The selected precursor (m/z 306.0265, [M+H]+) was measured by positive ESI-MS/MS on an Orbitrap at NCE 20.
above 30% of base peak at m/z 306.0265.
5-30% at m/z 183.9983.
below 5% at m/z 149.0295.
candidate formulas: C14H9ClFN3S (+0.8 ppm), C8H9Cl2N7O2 (-0.8 ppm), C9H12ClF3NO3P (-1.0 ppm), C10H10F2N3O2PS (-2.4 ppm); 29 CHNOPSFCl formulas within 5 ppm
formula: C14H9ClFN3S
rdbe: 11
name: N-[4-(3-chlorophenyl)-1,3-thiazol-2-yl]-5-fluoropyridin-2-amine
smiles: Fc1ccc(Nc2nc(-c3cccc(Cl)c3)cs2)nc1
